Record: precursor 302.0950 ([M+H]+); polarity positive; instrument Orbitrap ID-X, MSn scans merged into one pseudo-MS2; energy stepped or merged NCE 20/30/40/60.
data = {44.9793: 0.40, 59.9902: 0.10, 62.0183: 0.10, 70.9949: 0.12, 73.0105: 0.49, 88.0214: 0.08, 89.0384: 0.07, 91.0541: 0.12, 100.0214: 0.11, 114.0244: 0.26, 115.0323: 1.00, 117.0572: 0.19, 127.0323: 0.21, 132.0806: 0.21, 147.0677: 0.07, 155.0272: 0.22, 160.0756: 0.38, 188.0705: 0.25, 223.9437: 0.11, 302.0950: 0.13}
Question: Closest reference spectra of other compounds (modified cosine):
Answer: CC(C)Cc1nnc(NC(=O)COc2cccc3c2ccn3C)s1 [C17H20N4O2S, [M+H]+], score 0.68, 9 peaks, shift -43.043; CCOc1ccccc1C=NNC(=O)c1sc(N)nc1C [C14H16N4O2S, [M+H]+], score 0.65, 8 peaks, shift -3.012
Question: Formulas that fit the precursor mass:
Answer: C12H19ClF3NS (-0.5 ppm), C15H15N3O2S (-2.6 ppm), C9H20ClN3O4S (+4.7 ppm); 22 CHNOPSFCl formulas within 5 ppm
Question: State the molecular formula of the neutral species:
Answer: C15H15N3O2S
Question: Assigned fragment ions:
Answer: 188.0705 C11H10NO2+, 160.0756 C10H10NO+, 155.0272 C6H7N2OS+, 115.0323 C4H7N2S+, 114.0244 C4H6N2S+
Question: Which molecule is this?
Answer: 2-[(1-methyl-1H-indol-4-yl)oxy]-N-(5-methyl-1,3-thiazol-2-yl)acetamide
Question: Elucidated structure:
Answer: c12cccc(OCC(=O)Nc3ncc(C)s3)c1ccn2C
